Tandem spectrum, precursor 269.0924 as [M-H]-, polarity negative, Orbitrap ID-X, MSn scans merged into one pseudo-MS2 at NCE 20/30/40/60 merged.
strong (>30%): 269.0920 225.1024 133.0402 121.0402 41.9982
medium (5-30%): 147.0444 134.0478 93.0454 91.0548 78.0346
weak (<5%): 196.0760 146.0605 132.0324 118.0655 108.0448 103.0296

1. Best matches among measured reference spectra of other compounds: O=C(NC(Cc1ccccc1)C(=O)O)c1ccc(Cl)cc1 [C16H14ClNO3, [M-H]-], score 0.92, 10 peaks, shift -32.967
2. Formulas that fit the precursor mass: C7H18N4O5S (-0.4 ppm), C9H15N6O2P (+1.0 ppm), C13H16F2N2S (-2.0 ppm), C15H14N2O3 (-2.8 ppm), C15H17ClF2 (+3.7 ppm); 13 CHNOPSFCl formulas within 5 ppm
3. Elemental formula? C15H14N2O3
4. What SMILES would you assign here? O=C(NC(Cc1ccccc1)C(=O)O)c1cccnc1
